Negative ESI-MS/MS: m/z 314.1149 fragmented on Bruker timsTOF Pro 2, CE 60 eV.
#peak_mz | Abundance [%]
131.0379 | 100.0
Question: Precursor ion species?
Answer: [M-H]-
Question: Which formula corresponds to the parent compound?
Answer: C16H17N3O4
Question: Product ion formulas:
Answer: 131.0379 C8H5NO-
Question: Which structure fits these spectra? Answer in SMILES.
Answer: C1(OC)(c2nnc(COc3ccc4[nH]ccc4c3)o2)CCOC1
